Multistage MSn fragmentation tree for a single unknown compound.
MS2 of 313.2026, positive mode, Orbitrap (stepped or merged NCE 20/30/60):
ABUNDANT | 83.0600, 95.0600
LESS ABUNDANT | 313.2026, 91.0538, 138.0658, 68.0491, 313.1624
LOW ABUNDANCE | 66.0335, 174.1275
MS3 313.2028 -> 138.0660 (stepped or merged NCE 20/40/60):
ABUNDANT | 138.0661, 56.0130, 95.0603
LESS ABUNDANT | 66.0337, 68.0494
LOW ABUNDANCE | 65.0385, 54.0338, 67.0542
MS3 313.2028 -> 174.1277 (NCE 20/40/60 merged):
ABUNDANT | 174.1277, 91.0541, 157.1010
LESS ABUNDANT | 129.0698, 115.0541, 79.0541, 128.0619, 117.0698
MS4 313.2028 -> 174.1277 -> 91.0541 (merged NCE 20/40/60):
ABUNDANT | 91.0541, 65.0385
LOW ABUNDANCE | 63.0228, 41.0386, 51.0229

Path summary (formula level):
C18H25N4O+ -(C12H17N)-> C6H8N3O+
C18H25N4O+ -(C6H9N3O)-> C12H16N+ -(C5H9N)-> C7H7+
{"adduct": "[M+H]+", "formula": "C18H24N4O", "smiles": "Cc1[nH]ncc1CNC(=O)NC1CCC(c2ccccc2)CC1"}
